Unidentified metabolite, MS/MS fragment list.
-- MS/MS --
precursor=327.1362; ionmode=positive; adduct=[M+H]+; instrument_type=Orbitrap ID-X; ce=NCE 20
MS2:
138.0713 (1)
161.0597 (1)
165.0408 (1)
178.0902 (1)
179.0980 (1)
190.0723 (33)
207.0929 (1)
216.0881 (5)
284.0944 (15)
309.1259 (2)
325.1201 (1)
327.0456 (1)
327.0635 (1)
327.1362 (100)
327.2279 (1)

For [M+H]+ the neutral molecule weighs 327.1362 - 1.0073 = 326.1289.
With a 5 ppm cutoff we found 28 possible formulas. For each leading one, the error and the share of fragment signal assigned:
C16H15FN6O -0.7 ppm, 97%
C16H23FN2S2 +0.8 ppm, 92%
C8H17ClF2N10 -1.5 ppm, 93%
C13H24F2N2OS2 -2.7 ppm, 86%
Peak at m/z 309.1259: consistent with C16H14FN6+ from C16H15FN6O, impossible for C8H17ClF2N10.
C16H15FN6O accounts for the largest share of fragment intensity and is selected (-0.7 ppm, RDBE 12).
Product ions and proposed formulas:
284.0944 C14H11FN5O+, loss of C2H5N
216.0881 C10H10N5O+, loss of C6H6FN
190.0723 C8H8N5O+, loss of C8H8FN
Conclusion: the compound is C1CN(c2ccc(F)cc2)CCN1C(=O)c1nc2ncccn2n1, formula C16H15FN6O.
